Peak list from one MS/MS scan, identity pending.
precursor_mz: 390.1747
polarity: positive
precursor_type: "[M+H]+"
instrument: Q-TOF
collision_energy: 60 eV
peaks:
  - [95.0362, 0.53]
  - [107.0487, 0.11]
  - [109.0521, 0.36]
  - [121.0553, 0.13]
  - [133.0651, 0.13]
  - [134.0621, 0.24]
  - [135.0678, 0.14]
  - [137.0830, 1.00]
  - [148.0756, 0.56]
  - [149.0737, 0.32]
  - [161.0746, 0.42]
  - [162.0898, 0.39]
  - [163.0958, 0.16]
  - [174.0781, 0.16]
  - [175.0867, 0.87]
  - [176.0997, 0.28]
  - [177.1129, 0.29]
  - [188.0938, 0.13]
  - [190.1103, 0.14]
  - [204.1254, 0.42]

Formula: C19H21F2N5O2
Groups: aniline nitrogen, benzene ring, morpholine, pyrimidine
Smiles: CCCc1cc(N2CCOC(c3cccc(OC(F)F)c3)C2)n2ncnc2n1
